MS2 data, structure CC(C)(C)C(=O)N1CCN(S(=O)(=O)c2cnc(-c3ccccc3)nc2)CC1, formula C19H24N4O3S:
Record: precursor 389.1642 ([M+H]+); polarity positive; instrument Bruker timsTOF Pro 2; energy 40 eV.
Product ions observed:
**major (above 30% of base peak)** 223.055
**moderate (5-30%)** 85.077 [C4H9N2+] 305.108 [C14H17N4O2S+] 104.051 221.039 157.077 [C10H9N2+] 159.092 83.061 [C4H7N2+]
**minor (below 5%)** 158.085 156.069
